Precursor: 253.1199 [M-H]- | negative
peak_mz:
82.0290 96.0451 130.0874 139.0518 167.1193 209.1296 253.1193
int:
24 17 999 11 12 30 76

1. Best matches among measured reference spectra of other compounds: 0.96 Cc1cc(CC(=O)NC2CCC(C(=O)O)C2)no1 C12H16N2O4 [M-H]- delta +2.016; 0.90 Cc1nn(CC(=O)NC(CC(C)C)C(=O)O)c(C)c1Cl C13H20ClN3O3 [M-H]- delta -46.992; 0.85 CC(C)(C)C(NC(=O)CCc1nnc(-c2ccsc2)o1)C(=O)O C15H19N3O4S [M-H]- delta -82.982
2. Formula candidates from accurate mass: C12H18N2O4 (+2.0 ppm), C10H20F2N2OS (+2.9 ppm), C11H21F2O2P (+9.7 ppm); 15 CHNOPSFCl formulas within 10 ppm
3. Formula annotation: C12H18N2O4
4. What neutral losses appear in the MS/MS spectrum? CO2 (carbon dioxide) to 209.1296
5. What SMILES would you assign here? CCC(C)C(NC(=O)Cc1cc(C)on1)C(=O)O
6. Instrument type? Bruker timsTOF Pro 2
7. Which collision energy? stepped 20/40/60 eV
8. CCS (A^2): 225.9
